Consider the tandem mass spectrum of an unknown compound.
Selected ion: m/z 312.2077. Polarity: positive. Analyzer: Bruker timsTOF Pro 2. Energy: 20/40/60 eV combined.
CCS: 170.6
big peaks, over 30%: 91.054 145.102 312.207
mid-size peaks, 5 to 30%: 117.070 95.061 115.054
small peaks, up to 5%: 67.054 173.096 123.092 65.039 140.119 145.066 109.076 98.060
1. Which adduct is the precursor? [M+H]+
2. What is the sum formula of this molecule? C19H25N3O
3. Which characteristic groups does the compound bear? amide; benzene ring; pyrazole
4. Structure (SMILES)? Cn1cc(CCCNC(=O)C2(Cc3ccccc3)CCC2)cn1
